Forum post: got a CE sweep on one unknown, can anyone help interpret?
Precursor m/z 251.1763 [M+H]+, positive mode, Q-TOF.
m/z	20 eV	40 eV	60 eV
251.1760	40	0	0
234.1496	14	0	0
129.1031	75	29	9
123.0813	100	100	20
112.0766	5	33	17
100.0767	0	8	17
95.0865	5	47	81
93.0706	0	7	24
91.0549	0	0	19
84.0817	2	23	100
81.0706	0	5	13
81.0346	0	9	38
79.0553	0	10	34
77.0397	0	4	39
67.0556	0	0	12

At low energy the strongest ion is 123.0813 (C8H11O+), but at high energy 84.0817 (C5H10N+) outgrows it.
FRAGMENTS: 234.1496 C14H20NO2+; 129.1031 C6H13N2O+; 123.0813 C8H11O+; 112.0766 C6H10NO+; 100.0767 C5H10NO+; 95.0865 C7H11+; 93.0706 C7H9+; 91.0549 C7H7+
FORMULA: C14H22N2O2
SMILES: NC(=O)C1CCCN(C(=O)C=C2CCCCC2)C1
